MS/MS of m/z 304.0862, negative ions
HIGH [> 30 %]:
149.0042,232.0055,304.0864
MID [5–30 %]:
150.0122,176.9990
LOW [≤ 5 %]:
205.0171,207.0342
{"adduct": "[M-H]-", "formula": "C15H16ClN3O2", "groups": "amide, lactam, benzene ring, indole, aryl chloride", "smiles": "CN1CCCN(C(=O)c2cc3cc(Cl)ccc3[nH]2)CC1=O", "name": "4-(5-chloro-1H-indole-2-carbonyl)-1-methyl-1,4-diazepan-2-one", "instrument": "Bruker timsTOF Pro 2", "collision_energy": "20/40/60 eV combined", "ccs": "171.4"}
